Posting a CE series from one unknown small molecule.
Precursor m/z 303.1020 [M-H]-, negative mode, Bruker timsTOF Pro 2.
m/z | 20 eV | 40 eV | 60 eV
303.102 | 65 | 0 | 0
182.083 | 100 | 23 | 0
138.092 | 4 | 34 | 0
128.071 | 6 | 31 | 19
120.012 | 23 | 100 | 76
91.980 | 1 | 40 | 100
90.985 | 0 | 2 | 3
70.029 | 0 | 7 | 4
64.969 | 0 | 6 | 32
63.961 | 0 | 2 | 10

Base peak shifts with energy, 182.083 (C9H12NO3-) first, then 91.980 (CH2NO2S-) at the top of the ramp.
Question: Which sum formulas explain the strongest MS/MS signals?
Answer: 182.083 C9H12NO3-; 138.092 C8H12NO-; 128.071 C6H10NO2-; 120.012 C3H6NO2S-; 91.980 CH2NO2S-; 64.969 HO2S-
Question: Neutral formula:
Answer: C12H20N2O5S
Question: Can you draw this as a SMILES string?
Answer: CC1(C(=O)O)CCN(C(=O)CCN2CCCS2(=O)=O)C1
